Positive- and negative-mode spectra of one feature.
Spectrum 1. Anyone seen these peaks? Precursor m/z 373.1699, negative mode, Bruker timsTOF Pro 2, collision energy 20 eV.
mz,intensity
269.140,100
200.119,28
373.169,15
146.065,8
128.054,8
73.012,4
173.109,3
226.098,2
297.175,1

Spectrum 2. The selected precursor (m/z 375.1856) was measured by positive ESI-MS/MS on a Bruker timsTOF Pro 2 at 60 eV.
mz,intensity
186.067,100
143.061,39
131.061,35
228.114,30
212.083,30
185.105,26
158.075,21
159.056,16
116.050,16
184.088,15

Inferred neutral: 374.1772 from 373.1699 as [M-H]-, 374.1783 from 375.1856 as [M+H]+
Anyone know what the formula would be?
C19H26N4O2S
Fragment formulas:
from the [M-H]- precursor, 269.140 C15H17N4O-; 200.119 C12H14N3-; 146.065 C6H12NOS-; 128.054 C6H10NS-; 73.012 C3H5S-
Q: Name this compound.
6-methyl-1-oxo-N-[1-phenyl-5-(propan-2-yl)-1H-pyrazol-4-yl]-1lambda4,4-thiazepane-4-carboxamide
Compound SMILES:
CC1CN(C(=O)Nc2cnn(-c3ccccc3)c2C(C)C)CCS(=O)C1
